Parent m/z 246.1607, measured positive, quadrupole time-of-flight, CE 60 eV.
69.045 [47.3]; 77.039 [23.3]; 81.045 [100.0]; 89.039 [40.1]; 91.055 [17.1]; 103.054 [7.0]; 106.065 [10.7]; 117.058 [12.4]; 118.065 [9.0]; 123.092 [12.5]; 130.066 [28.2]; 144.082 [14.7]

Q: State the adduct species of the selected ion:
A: [M+H]+
Q: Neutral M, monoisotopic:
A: 245.1528
Q: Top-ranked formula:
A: C14H19N3O
Q: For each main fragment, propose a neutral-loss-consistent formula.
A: 130.066 C9H8N+, 89.039 C7H5+, 81.045 C4H5N2+, 77.039 C6H5+, 69.045 C3H5N2+
Q: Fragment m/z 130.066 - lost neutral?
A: C5H12N2O
Q: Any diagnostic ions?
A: 91.055 = benzyl/tropylium; 77.039 = phenyl
Q: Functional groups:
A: alcohol, aniline nitrogen, benzene ring, pyrazole
Q: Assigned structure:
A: CC(CCn1cccn1)Nc1cccc(CO)c1
